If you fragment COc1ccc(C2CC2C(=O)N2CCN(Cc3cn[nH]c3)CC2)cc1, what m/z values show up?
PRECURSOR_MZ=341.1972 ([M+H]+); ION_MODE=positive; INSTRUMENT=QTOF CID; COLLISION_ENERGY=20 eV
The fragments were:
# Major
175.076; 261.161
# Moderate
81.045; 87.092; 167.130; 341.197
# Minor
147.081; 160.052
